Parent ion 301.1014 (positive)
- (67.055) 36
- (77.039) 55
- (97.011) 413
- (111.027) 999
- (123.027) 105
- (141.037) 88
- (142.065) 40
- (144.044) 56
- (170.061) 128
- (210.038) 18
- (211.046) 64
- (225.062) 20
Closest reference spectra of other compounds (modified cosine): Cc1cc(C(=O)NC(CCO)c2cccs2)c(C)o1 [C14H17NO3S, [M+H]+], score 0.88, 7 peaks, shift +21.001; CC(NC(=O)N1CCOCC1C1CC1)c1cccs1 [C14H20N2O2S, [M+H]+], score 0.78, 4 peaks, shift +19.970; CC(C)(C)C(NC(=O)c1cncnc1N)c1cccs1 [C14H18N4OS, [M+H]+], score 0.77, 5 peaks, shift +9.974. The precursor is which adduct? [M+H]+. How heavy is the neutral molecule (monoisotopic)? 300.0932. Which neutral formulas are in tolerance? C24H12 (+0.7 ppm), C14H10F2N6 (+2.1 ppm), C16H16N2O2S (+2.9 ppm), C8H21ClN6S2 (-5.5 ppm), C13H20N2O2S2 (-8.3 ppm); 48 CHNOPSFCl formulas within 10 ppm. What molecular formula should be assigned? C16H16N2O2S. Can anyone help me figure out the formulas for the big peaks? 170.061 C11H8NO+, 111.027 C6H7S+, 97.011 C5H5S+. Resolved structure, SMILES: c1ccc2cc[nH]c2c1C(=O)NC(CCO)c1cccs1. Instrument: Bruker timsTOF Pro 2. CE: 40 eV. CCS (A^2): 166.0.
